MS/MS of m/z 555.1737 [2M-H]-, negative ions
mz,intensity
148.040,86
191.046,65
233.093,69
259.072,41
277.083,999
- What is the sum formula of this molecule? C13H14N2O5
- Which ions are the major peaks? 277.083 C13H13N2O5-; 259.072 C13H11N2O4-; 233.093 C12H13N2O3-; 191.046 C9H7N2O3-; 148.040 C8H6NO2-
- Detected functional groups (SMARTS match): carboxylic acid; amide; lactam; benzene ring
- SMILES: O=C(O)CCCNC(=O)c1ccc2c(c1)OCC(=O)N2
- Compound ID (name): 4-[(3-oxo-3,4-dihydro-2H-1,4-benzoxazin-7-yl)formamido]butanoic acid
- Which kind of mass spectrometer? Bruker timsTOF Pro 2
- Energy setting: 40 eV
- CCS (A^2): 215.5
